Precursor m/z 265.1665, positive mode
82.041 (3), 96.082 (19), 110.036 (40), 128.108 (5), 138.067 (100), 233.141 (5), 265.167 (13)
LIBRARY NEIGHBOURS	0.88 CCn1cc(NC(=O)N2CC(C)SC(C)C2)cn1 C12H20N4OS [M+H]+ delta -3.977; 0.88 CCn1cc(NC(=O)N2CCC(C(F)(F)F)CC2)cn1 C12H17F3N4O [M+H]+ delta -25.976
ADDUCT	[M+H]+
CANDIDATE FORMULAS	C13H20N4O2 (+2.3 ppm), C11H25N2O3P (-4.0 ppm), C12H25ClN2O2 (-4.7 ppm), C8H21ClN8 (+5.5 ppm), C12H24O6 (+7.3 ppm); 7 CHNOPSFCl formulas within 10 ppm
FORMULA	C13H20N4O2
FRAGMENTS	233.141 C12H17N4O+; 138.067 C6H8N3O+; 128.108 C7H14NO+; 110.036 C4H4N3O+; 96.082 C6H10N+; 82.041 C3H4N3+
RDBE	6
GROUPS	methoxy, urea, pyrazole
SMILES	C(C)n1cc(NC(=O)N2CC=C(COC)CC2)cn1
INSTRUMENT	Bruker timsTOF Pro 2
COLLISION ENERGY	stepped 20/40/60 eV
CCS	172.0
